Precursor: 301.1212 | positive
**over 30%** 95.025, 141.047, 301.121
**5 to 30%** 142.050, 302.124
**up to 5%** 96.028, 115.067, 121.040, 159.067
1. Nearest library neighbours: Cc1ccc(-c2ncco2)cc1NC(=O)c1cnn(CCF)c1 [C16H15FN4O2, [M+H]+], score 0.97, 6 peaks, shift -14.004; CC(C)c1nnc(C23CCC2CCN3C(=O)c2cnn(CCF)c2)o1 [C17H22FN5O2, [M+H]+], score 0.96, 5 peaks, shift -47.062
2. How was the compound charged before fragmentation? [M+H]+
3. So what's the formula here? C14H13FN6O
4. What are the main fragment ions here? 141.047 C6H6FN2O+; 115.067 C5H8FN2+; 95.025 C4H3N2O+
5. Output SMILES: c1cc(NC(=O)c2cnn(CCF)c2)ccc1-n1nccn1
6. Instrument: Bruker timsTOF Pro 2
7. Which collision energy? 20/40/60 eV combined
8. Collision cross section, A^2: 173.0
